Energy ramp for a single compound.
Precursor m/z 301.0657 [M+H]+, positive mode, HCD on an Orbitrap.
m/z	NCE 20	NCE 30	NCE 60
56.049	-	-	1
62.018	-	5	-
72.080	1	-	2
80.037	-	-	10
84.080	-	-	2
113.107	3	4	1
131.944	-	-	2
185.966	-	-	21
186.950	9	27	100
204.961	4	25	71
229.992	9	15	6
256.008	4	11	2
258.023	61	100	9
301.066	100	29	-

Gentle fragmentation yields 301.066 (C11H18BrN4O+) as the main ion, while stronger fragmentation makes 186.950 (C5H4BrN2O+) the main ion.
1. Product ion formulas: 258.023 C9H13BrN3O+; 256.008 C9H11BrN3O+; 229.992 C7H9BrN3O+; 186.950 C5H4BrN2O+; 185.966 C5H5BrN3+; 80.037 C4H4N2+
2. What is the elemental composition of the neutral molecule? C11H17BrN4O
3. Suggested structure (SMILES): n1c(C(=O)N2CCN(CC)CC2)c(Br)cn1C
